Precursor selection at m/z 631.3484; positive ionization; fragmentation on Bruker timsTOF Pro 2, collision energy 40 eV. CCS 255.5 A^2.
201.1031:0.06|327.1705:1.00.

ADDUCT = [2M+Na]+
FORMULA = C17H24N2O3
SMILES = Cc1cccc(C(=O)NCCNC(=O)CC2(O)CCCC2)c1
